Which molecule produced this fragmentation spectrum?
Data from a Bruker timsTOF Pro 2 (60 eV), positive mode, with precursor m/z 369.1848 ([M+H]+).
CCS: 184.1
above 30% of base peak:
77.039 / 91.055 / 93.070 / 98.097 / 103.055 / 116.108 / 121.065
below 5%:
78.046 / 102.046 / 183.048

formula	C18H28N2O4S
smiles	CC1CN(C(=O)CN(C)C(C)c2ccc(S(C)(=O)=O)cc2)CC(C)O1
name	1-(2,6-dimethylmorpholin-4-yl)-2-{[1-(4-methanesulfonylphenyl)ethyl](methyl)amino}ethan-1-one
